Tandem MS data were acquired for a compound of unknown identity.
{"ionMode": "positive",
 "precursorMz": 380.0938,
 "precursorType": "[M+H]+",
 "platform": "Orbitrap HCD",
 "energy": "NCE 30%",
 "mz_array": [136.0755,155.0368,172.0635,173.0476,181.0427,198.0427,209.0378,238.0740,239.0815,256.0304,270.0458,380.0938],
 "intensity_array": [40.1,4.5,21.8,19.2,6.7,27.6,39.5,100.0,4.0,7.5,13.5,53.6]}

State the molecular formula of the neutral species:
C16H18ClN5O2S
Key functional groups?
amide, thioether, pyrazole, pyrimidine, aryl chloride
Proposed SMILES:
Cc1cnc2n(c1=O)C(CC(=O)N1CC(Cn3cc(Cl)cn3)C1)CS2
